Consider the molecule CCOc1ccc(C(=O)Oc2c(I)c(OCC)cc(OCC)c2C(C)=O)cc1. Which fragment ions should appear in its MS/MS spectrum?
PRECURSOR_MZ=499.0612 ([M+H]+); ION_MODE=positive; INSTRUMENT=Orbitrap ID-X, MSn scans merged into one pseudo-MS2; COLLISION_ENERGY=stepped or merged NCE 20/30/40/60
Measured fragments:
65.038	61
93.033	6
111.044	16
121.028	100
149.059	96
